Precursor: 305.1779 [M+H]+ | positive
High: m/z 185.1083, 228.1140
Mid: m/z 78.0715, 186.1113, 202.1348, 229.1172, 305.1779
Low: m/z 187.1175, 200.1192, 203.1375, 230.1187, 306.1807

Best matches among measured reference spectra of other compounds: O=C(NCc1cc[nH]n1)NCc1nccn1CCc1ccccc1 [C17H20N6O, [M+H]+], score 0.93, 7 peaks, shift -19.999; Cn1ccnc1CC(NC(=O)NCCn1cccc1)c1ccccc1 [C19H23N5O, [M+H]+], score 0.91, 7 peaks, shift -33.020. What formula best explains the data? C16H21FN4O. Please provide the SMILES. N#Cc1ccccc1N1CCCC(NC(=O)NCCCF)C1. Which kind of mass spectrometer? Bruker timsTOF Pro 2. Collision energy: 20 eV. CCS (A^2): 169.8.
